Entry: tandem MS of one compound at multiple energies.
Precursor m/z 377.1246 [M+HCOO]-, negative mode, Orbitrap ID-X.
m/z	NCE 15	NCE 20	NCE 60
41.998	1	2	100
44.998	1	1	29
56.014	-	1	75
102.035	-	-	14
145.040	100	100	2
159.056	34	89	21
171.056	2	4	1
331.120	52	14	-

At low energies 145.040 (C8H5N2O-) dominates the spectrum; 41.998 (CNO-) does so at high energies.
fragments: 331.120 C19H15N4O2-, 159.056 C9H7N2O-, 145.040 C8H5N2O-, 102.035 C7H4N-, 41.998 CNO-
formula: C19H16N4O2
smiles: c1ccccc1-c1noc(CC(C)NC(=O)c2cccc(C#N)c2)n1
